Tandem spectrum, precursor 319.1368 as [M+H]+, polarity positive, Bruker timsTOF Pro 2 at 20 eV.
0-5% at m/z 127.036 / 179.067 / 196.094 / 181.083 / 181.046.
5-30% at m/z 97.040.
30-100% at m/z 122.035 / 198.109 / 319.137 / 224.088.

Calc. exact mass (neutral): 318.1292
The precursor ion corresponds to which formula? C16H17F2N4O+
MS2 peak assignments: 224.088 C12H12F2NO+, 198.109 C11H14F2N+, 122.035 C5H4N3O+, 97.040 C4H5N2O+
m/z 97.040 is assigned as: C4H5N2O+
Determine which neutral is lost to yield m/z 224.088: C4H5N3
So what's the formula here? C16H16F2N4O
RDBE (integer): 10
What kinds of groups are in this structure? urea, benzene ring, piperidine, aryl fluoride
2D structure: O=C(Nc1ccnnc1)N1CCCC(c2ccc(F)c(F)c2)C1
